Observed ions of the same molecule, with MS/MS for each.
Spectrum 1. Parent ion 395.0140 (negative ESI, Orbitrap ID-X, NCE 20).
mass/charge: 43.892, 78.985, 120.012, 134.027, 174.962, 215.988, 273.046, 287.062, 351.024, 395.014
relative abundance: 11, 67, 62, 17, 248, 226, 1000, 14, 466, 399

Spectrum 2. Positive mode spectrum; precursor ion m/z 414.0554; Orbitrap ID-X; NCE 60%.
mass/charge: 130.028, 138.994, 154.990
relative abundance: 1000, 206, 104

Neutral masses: 396.0213 from 395.0140 as [M-H]-, 396.0216 from 414.0554 as [M+NH4]+.
Question: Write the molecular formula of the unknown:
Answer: C13H17ClN2O6S2
Question: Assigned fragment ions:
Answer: from the [M-H]- precursor, 351.024 C12H16ClN2O4S2-; 273.046 C11H14ClN2O2S-; 215.988 C8H7ClNO2S-; 174.962 C6H4ClO2S-; 78.985 CH3O2S-
Question: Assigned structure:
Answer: CS(=O)(=O)N1CCCN(S(=O)(=O)c2cc(Cl)cc(C(=O)O)c2)CC1
